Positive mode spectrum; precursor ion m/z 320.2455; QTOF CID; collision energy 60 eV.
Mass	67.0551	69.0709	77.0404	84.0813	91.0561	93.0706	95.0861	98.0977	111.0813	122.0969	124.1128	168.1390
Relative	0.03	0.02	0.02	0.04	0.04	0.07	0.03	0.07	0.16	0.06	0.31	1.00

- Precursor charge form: [M+H]+
- PRECURSOR_FORMULA: C17H30N5O+
- Interpret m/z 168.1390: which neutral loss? C7H12N4
- Which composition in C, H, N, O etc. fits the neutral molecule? C17H29N5O
- Molecular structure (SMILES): CC(c1nnnn1C1CCCCC1)N1CCC2OCCCC2C1
